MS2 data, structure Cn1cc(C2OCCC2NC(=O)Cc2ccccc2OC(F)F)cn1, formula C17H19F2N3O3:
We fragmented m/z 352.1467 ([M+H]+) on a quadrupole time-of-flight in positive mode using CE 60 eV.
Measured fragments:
83.030 12
95.061 19
107.050 7
109.046 100
109.077 8
121.077 6
123.092 6
133.077 7
